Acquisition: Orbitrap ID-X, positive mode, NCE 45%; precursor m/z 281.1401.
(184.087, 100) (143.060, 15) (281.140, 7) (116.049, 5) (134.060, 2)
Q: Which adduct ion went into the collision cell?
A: [M+H]+
Q: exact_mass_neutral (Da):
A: 280.1324
Q: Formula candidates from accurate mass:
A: C16H16N4O (+1.5 ppm), C8H17F5N4O (+2.0 ppm), C12H21FO6 (+2.2 ppm), C16H24S2 (+3.1 ppm), C8H20N6O3S (+3.8 ppm); 9 CHNOPSFCl formulas within 5 ppm
Q: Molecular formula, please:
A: C16H16N4O
Q: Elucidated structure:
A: CCc1cc(Oc2ccc(-n3cccn3)cc2)nc(C)n1
